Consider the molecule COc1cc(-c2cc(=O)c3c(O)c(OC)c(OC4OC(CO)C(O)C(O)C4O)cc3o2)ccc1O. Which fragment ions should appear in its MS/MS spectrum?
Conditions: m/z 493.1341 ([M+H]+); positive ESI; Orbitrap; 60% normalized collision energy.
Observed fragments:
strong (>30%): 316.058 [C16H12O7+]
medium (5-30%): 301.035 [C15H9O7+] 331.082 [C17H15O7+] 168.006
weak (<5%): 273.040 [C14H9O6+] 186.016
